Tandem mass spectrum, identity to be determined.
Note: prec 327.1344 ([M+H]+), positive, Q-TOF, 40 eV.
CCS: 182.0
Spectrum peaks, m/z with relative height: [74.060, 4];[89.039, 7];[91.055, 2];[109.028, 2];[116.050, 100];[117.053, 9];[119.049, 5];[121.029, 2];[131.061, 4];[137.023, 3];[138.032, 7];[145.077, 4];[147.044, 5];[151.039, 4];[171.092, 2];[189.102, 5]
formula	C18H18N2O4
smiles	OC(CNCc1ccc(C#N)cc1)COc1ccc2c(c1)OCO2
name	4-({[3-(1,3-dioxaindan-5-yloxy)-2-hydroxypropyl]amino}methyl)benzonitrile
